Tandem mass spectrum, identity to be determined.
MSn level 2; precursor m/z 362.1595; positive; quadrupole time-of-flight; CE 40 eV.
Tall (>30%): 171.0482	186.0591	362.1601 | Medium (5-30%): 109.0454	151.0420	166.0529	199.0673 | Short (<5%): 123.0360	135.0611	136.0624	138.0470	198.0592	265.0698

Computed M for [M+H]+: 362.1595 - 1.0073 = 361.1522
There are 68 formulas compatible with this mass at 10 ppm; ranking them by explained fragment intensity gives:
C18H18F3N5 +2.2 ppm, 100%
C17H25F2NO3S -0.3 ppm, 99%
C15H19F4N5O -1.0 ppm, 99%
C11H21FN9O2P -4.9 ppm, 99%
Result: C18H18F3N5 (+2.2 ppm, RDBE 11). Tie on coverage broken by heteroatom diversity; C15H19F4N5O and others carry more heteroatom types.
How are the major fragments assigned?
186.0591 C6H6F2N5+, loss of C12H13F
171.0482 C6H5F2N4+, loss of C12H14FN
166.0529 C6H5FN5+, loss of C12H14F2
151.0420 C6H4FN4+, loss of C12H15F2N
109.0454 C7H6F+, loss of C11H13F2N5; fluorobenzyl
Annotated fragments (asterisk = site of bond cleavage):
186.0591 *Nc1ccc2nnc(C(F)F)n2n1
171.0482 *c1ccc2nnc(C(F)F)n2n1
Match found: C18H18F3N5 / Fc1ccc(C2(CNc3ccc4nnc(C(F)F)n4n3)CCCC2)cc1
